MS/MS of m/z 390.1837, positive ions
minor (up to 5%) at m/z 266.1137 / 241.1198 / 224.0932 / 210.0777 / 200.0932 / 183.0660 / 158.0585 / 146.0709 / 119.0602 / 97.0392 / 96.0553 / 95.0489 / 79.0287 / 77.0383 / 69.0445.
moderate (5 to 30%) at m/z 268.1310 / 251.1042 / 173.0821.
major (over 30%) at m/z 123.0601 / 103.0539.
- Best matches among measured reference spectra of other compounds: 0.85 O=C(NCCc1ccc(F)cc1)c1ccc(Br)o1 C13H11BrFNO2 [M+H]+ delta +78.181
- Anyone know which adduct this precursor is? [M+H]+
- How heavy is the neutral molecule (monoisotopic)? 389.1764
- Composition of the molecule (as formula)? C21H20FN7
- Compute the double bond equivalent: 15
- Tentative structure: CC(Nc1cc(-c2cnn(C)c2)cc(Nc2cnccn2)n1)c1ccc(F)cc1
- What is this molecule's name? ilginatinib
- Which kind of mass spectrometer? Orbitrap ID-X
- Energy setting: NCE 60
